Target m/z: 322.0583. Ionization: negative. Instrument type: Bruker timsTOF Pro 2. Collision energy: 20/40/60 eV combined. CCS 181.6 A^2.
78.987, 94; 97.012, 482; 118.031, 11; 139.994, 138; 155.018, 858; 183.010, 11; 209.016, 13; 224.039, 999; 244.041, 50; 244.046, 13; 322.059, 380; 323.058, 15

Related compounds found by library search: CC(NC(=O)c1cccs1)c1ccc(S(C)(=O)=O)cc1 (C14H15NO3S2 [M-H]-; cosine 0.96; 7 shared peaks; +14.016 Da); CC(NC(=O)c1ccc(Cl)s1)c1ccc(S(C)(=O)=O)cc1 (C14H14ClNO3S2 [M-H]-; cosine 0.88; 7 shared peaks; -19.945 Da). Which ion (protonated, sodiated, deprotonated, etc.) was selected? [M-H]-. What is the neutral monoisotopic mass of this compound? 323.0650. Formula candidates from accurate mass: C15H17NO3S2 (+1.8 ppm), C9H15Cl2N7O2 (-2.6 ppm), C10H18ClF3NO3P (-2.8 ppm), C11H17NO8S (-5.9 ppm); 72 CHNOPSFCl formulas within 10 ppm. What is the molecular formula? C15H17NO3S2. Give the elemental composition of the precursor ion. C15H16NO3S2-. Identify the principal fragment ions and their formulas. 224.039 C10H10NO3S-; 155.018 C7H7O2S-; 97.012 C5H5S-. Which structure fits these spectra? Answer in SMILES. S(C)(=O)(=O)c1ccc(C(C)NC(=O)c2ccc(C)s2)cc1. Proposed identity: N-[1-(4-methanesulfonylphenyl)ethyl]-5-methylthiophene-2-carboxamide.
